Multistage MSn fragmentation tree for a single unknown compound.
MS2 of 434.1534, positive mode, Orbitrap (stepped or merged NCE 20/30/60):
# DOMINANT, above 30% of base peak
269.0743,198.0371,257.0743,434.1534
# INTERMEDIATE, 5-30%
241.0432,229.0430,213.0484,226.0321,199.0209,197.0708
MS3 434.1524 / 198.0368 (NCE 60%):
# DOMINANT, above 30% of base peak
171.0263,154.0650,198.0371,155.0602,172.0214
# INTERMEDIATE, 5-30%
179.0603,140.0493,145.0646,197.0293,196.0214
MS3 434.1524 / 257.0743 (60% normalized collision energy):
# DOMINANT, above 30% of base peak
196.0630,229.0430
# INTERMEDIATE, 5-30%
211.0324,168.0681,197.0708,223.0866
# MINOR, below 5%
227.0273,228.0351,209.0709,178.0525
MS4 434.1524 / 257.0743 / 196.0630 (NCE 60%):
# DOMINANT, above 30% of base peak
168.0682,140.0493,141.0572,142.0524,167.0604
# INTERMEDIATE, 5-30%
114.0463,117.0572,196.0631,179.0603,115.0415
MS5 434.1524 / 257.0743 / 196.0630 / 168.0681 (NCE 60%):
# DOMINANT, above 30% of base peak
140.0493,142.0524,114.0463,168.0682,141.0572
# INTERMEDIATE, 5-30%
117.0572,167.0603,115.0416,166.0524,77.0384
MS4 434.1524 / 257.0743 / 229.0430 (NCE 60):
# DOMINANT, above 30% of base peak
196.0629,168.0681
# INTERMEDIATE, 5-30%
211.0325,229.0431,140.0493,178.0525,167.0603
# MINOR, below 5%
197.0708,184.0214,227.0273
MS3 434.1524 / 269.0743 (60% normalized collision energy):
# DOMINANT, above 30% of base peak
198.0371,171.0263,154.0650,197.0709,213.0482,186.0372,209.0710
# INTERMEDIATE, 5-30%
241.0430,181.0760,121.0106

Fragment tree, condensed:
C24H24N3O3S+, minus C12H16N2O3 gives C12H8NS+
C24H24N3O3S+, minus C10H11NO2 gives C14H13N2OS+, minus C2H5S gives C12H8N2O+, minus CO gives C11H8N2+
C24H24N3O3S+, minus C10H11NO2 gives C14H13N2OS+, minus C2H4 gives C12H9N2OS+
C24H24N3O3S+, minus C9H11NO2 gives C15H13N2OS+
Q: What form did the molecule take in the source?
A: [M+H]+
Q: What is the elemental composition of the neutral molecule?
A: C24H23N3O3S
Q: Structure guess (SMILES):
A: CCN1C(=O)c2cccnc2Sc2cc(CNC(=O)COc3cccc(C)c3)ccc21
Q: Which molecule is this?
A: N-[(6-ETHYL-5-OXO-5,6-DIHYDROPYRIDO[2,3-B][1,5]BENZOTHIAZEPIN-9-YL)METHYL]-2-(3-METHYLPHENOXY)ACETAMIDE
